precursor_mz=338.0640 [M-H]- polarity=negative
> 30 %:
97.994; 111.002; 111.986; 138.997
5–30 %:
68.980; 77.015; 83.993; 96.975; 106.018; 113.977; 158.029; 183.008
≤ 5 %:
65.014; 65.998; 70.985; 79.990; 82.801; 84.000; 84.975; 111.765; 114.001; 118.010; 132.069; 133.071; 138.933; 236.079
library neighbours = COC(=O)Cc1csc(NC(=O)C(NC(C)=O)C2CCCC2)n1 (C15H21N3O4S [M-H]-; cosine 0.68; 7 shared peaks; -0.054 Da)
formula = C14H17N3O3S2
fragments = 138.997 C5H3N2OS-, 111.986 C4H2NOS-, 111.002 C4H3N2S-
smiles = CCOC(=O)Cc1csc(NC(=O)NCCc2cccs2)n1
instrument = Bruker timsTOF Pro 2
collision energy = 60 eV
ccs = 185.7
